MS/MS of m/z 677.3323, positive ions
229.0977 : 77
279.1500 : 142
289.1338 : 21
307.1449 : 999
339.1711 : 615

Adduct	[2M+H]+
Neutral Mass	338.1630
Formula	C20H22N2O3
Smiles	N1C(=O)CCCc2cc(NC(=O)C(C)(OC)c3ccccc3)ccc21
Instrument	Bruker timsTOF Pro 2
Collision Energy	40 eV
Ccs	266.4
